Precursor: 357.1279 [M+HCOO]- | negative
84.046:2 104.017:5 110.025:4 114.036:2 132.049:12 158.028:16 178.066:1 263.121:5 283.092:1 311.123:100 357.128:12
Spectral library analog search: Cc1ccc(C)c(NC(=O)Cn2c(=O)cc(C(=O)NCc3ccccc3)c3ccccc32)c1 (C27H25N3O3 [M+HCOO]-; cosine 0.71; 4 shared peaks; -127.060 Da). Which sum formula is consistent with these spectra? C15H21FN2O2S. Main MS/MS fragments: 311.123 C15H20FN2O2S-; 263.121 C14H19N2OS-; 158.028 C6H8NO2S-; 132.049 C5H10NOS-; 104.017 C3H6NOS-. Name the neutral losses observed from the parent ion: CH2O2 (formic acid from the adduct) to 311.123. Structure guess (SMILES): O=C(NCCCc1cccc(F)c1)NCC1(O)CCSC1. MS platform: Bruker timsTOF Pro 2. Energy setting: stepped 20/40/60 eV. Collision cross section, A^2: 186.0.
